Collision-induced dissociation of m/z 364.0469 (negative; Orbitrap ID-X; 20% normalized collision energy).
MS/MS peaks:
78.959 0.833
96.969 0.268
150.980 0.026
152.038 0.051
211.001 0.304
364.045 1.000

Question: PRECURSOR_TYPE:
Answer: [M-H]-
Question: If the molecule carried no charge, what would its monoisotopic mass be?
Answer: 365.0537
Question: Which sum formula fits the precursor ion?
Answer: C10H12FN5O7P-
Question: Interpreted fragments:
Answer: 152.038 C5H3FN5-; 96.969 H2O4P-; 78.959 O3P-
Question: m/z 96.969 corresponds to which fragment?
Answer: H2O4P-
Question: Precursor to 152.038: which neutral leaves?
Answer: C5H9O7P
Question: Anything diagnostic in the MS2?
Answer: 96.969 = dihydrogen phosphate, 78.959 = metaphosphate
Question: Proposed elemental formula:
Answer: C10H13FN5O7P
Question: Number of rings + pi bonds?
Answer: 7
Question: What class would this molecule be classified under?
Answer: Nucleosides, nucleotides, and analogues > Purine nucleotides > Purine ribonucleotides
Question: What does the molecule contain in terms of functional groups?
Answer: alcohol; phosphate; imidazole; pyrimidine; aryl fluoride
Question: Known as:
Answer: fludarabine phosphate
Question: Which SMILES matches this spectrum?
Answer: Nc1nc(F)nc2c1ncn2C1OC(COP(=O)(O)O)C(O)C1O
